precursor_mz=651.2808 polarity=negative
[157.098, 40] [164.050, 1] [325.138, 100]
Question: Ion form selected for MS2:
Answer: [2M-H]-
Question: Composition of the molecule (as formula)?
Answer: C16H20F2N2O3
Question: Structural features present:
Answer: carboxylic acid, amide, secondary amine, benzene ring, pyrrolidine, aryl fluoride
Question: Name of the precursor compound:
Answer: 2-({1-[3-(2,5-difluorophenyl)propanoyl]-3-methylpyrrolidin-3-yl}amino)acetic acid
Question: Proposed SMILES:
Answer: N1(C(=O)CCc2cc(F)ccc2F)CCC(C)(NCC(=O)O)C1
Question: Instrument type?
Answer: Bruker timsTOF Pro 2
Question: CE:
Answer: stepped 20/40/60 eV
Question: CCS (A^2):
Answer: 242.6
